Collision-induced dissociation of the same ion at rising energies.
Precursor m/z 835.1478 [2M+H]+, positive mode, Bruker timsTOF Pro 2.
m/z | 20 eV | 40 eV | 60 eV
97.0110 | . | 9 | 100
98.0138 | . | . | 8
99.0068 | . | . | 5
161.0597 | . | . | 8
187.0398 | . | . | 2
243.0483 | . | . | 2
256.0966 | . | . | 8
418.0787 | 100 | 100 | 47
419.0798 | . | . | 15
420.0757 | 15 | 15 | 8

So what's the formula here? C20H19NO5S2. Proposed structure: S1(=O)(=O)CCC(N(Cc2cccs2)C(=O)c2cc(=O)c3ccc(C)cc3o2)C1.
